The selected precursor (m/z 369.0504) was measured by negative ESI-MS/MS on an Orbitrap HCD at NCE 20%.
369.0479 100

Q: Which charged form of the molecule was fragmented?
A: [M-H]-
Q: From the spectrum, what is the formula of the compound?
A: C16H19ClN2O2S2
